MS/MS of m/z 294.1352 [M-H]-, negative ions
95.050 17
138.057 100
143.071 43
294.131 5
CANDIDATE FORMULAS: C16H25NS2 (-1.2 ppm), C15H21NO5 (+1.7 ppm), C8H18F5N5O (-2.3 ppm), C9H22N5O4P (+5.2 ppm), C13H18FN5O2 (-6.7 ppm); 19 CHNOPSFCl formulas within 10 ppm
FORMULA: C15H21NO5
PRECURSOR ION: C15H20NO5-
NAME: 3-[(3,5-dimethylfuran-2-yl)formamido]-2-(oxan-4-yl)propanoic acid
SMILES: c1(C(=O)NCC(C(=O)O)C2CCOCC2)oc(C)cc1C
INSTRUMENT: Bruker timsTOF Pro 2
COLLISION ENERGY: 40 eV
CCS: 176.4
